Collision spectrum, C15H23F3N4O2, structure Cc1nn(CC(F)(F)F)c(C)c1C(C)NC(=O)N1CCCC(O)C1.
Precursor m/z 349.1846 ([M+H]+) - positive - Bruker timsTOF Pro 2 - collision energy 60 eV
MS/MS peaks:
80.0498	5	C5H6N+
84.0812	15	C5H10N+
104.0313	5
107.0609	4	C6H7N2+
109.0766	21
121.0770	12
122.0847	17
124.0378	23
135.0925	32
150.0564	6
159.0739	24
165.0829	18
179.0799	62	C7H10F3N2+
185.0890	13	C9H11F2N2+
205.0953	100	C9H12F3N2+
248.1012	15	C10H13F3N3O+
CCS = 179.4
